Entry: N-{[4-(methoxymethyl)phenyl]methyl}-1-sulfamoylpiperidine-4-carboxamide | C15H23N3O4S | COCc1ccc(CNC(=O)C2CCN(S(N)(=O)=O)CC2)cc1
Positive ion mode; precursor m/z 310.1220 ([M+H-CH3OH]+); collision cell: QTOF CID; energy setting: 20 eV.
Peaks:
+++ > 30 %: m/z 120.0810 [C8H10N+] 231.1496 [C14H19N2O+] 246.1608 310.1224 [C14H20N3O3S+]
++ 5–30 %: m/z 118.0651 [C8H8N+] 127.0870 [C6H11N2O+] 150.1028 163.0554 191.0487 [C6H11N2O3S+] 293.0967 [C14H17N2O3S+]
+ ≤ 5 %: m/z 82.0650 [C5H8N+] 229.1301
